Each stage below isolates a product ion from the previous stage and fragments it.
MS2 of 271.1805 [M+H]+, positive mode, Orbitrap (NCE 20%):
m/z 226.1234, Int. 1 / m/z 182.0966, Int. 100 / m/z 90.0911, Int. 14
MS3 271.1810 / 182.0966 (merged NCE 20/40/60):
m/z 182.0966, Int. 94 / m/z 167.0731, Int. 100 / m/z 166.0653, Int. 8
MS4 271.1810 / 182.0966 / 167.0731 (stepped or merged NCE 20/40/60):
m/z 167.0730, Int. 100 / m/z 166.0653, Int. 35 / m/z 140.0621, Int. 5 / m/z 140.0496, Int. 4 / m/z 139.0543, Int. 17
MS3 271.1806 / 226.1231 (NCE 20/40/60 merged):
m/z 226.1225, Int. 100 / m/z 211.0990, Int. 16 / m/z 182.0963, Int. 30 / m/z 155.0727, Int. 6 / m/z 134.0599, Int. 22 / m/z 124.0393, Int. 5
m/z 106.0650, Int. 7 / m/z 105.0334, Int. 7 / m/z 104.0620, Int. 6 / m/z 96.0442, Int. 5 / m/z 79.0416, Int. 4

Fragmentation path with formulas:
C17H23N2O+, minus C4H11NO gives C13H12N+, minus CH3 gives C12H9N+
C17H23N2O+, minus C2H7N gives C15H16NO+
Q: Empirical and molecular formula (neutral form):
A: C17H22N2O
Q: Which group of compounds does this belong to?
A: Benzene and substituted derivatives / Benzylethers
Q: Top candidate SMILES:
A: CN(C)CCOC(C)(c1ccccc1)c1ccccn1
Q: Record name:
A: UNII-WC177DTO9Q
